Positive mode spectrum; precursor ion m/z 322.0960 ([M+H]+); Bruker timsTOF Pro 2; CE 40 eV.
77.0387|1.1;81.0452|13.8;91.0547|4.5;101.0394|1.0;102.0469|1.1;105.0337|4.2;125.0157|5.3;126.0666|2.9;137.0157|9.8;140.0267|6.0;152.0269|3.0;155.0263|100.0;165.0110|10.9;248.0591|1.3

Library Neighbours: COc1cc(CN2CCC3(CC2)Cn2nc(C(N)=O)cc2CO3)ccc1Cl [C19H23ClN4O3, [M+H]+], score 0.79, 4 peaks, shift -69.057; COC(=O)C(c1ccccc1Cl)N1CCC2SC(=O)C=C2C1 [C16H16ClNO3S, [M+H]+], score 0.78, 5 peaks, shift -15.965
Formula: C15H16ClN3O3
Smiles: COC(=O)CC(NC(=O)Cn1cccn1)c1ccccc1Cl
